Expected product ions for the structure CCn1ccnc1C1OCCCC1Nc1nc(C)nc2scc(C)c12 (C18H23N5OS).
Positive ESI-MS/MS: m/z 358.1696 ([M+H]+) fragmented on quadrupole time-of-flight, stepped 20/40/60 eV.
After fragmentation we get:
strong: [151.0875 [C8H11N2O+]; 179.1187 [C10H15N2O+]; 358.1704 [C18H24N5OS+]]
medium: [97.0769 [C5H9N2+]; 123.0563 [C6H7N2O+]; 180.0597 [C8H10N3S+]]
weak: [69.0452 [C3H5N2+]; 81.0453 [C4H5N2+]; 82.0530 [C4H6N2+]; 109.0769 [C6H9N2+]; 110.0845 [C6H10N2+]; 163.0334 [C8H7N2S+]]
CCS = 183.7
